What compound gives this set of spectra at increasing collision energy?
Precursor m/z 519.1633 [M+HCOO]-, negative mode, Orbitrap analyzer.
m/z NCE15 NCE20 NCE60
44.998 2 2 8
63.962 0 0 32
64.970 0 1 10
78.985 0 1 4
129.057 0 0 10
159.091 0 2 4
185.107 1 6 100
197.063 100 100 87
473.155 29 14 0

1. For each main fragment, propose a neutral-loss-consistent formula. 185.107 C12H13N2-; 64.970 HO2S-; 63.962 O2S-
2. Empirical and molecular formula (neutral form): C24H30N2O4S2
3. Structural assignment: CC(C)(C)c1ccc(S(=O)(=O)C2CS(=O)(=O)CC2NCCc2c[nH]c3ccccc23)cc1
